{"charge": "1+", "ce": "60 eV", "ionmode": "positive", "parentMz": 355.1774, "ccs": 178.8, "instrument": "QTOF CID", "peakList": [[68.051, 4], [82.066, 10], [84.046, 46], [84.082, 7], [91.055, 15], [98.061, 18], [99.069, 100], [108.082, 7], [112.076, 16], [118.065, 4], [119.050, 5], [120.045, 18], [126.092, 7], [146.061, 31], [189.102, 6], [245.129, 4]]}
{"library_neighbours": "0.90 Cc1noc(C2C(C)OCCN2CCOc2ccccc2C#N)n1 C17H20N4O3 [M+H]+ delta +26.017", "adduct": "[M+H]+", "neutral_mass": "354.1692", "formula": "C19H22N4O3", "precursor_ion": "C19H23N4O3+", "fragments": "146.061 C9H8NO+, 98.061 C5H8NO+, 84.046 C4H6NO+", "smiles": "CC1OCCN(CCOc2ccccc2C#N)C1c1nc(C2CC2)no1"}
